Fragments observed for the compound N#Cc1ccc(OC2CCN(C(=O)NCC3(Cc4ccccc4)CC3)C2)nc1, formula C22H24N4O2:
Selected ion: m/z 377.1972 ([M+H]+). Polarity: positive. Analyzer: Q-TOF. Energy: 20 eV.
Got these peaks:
- HIGH [>30%]: 145.102,216.078,233.104,377.198
- MID [5-30%]: 70.066,113.072,190.098,257.165
- LOW [<5%]: 117.071,125.073,173.072,245.104
Collision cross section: 194.5
